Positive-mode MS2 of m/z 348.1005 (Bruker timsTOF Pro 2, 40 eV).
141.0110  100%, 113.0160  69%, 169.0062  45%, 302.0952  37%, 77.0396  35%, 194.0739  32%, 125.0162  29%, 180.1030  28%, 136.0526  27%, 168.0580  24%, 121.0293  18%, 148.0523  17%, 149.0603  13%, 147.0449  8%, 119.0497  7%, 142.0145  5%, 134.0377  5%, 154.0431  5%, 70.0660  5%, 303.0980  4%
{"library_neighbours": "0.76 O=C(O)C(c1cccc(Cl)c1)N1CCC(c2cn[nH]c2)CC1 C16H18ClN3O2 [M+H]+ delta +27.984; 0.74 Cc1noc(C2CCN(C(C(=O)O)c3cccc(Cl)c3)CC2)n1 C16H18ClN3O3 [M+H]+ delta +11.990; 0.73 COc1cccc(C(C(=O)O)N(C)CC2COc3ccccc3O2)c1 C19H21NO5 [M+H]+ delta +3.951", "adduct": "[M+H]+", "formula": "C18H18ClNO4", "smiles": "CN(CC1COc2ccccc2O1)C(C(=O)O)c1cccc(Cl)c1"}
